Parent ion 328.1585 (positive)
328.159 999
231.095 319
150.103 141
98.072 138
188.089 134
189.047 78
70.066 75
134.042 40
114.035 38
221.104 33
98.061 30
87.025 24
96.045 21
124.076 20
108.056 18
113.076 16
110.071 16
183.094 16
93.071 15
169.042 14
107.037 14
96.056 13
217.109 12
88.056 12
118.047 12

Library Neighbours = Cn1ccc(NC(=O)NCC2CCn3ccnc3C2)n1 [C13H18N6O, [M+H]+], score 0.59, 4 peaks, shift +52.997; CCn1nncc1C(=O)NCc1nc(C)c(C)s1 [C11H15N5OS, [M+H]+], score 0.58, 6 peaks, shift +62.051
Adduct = [M+H]+
Neutral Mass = 327.1507
Formula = C14H19F2N5O2
Smiles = Cn1ccc(N2CCCC(NC(=O)NC3CC(F)(F)C3)C2=O)n1
Instrument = Bruker timsTOF Pro 2
Collision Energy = 20/40/60 eV combined
Ccs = 172.3
